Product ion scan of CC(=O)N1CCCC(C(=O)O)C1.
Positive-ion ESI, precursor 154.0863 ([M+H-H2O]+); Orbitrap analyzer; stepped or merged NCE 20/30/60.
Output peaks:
# tall (>30%)
84.0807, 112.0756
# medium (5-30%)
56.0492, 69.0698, 97.0072, 126.0912
# short (<5%)
43.0177, 55.0539, 67.0539
